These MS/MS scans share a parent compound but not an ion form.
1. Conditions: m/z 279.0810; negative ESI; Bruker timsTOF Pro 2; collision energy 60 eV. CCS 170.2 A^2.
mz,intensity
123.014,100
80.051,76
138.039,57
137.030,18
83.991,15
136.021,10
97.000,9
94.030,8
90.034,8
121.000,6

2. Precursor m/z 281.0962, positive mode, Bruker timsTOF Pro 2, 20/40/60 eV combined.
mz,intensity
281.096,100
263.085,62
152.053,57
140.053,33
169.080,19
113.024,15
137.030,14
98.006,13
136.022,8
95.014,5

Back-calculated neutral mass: 280.0883 from 279.0810 as [M-H]-, 280.0889 from 281.0962 as [M+H]+.
1. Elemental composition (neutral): C13H16N2O3S
2. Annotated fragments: from the [M+H]+ precursor, 263.085 C13H15N2O2S+, 169.080 C8H13N2S+, 152.053 C8H10NS+, 140.053 C7H10NS+, 113.024 C5H5O3+
3. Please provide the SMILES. C(=O)(C1CC1C(=O)O)N1CCCC(c2nccs2)C1
